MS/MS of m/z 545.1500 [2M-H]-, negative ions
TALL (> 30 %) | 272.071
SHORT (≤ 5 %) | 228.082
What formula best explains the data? C10H15N3O4S
Precursor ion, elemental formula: C20H29N6O8S2-
Instrument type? Bruker timsTOF Pro 2
Collision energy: 20 eV
CCS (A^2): 215.1
